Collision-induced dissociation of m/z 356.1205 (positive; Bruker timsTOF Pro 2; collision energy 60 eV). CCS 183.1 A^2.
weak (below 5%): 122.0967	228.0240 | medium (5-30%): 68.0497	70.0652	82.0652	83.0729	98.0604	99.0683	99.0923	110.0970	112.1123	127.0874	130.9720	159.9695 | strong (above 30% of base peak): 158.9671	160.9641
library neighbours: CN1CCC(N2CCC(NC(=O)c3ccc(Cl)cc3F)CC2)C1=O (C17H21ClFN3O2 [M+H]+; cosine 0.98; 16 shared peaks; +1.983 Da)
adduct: [M+H]+
neutral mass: 355.1121
candidate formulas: C11H17ClF3N7O (-0.8 ppm), C10H21ClF3N3O5 (+2.9 ppm), C16H22ClN3O2S (+3.1 ppm); 86 CHNOPSFCl formulas within 10 ppm
formula: C16H22ClN3O2S
fragments: 158.9671 C6H4ClOS+; 110.0970 C7H12N+; 99.0923 C5H11N2+
name: 3-chloro-4-methyl-N-[1-(1-methyl-2-oxopyrrolidin-3-yl)piperidin-4-yl]thiophene-2-carboxamide
smiles: C1CC(NC(=O)c2scc(C)c2Cl)CCN1C1CCN(C)C1=O
